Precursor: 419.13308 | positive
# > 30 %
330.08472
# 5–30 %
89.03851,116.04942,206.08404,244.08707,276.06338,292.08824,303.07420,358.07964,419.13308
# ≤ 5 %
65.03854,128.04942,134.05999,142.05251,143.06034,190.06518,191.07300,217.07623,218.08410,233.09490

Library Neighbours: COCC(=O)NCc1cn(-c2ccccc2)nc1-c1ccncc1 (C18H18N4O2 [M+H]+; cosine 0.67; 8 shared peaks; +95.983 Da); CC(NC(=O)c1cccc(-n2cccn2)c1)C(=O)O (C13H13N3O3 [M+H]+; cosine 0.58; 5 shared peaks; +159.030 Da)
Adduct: [M+H]+
Formula: C20H17F3N4O3
Fragments: 358.07964 C18H11F3N3O2+; 330.08472 C17H11F3N3O+; 292.08824 C17H11FN3O+; 244.08707 C16H10N3+; 116.04942 C8H6N+; 89.03851 C7H5+
Class: Organoheterocyclic compounds > Diazines > Pyrimidines and pyrimidine derivatives
Smiles: c1cc(Nc2cc(-c3cccc(C(=O)NCCO)c3)ncn2)ccc1OC(F)(F)F
Name: GNF-5
Instrument: Orbitrap ID-X, MSn scans merged into one pseudo-MS2
Collision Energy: merged NCE 20/40/45/60
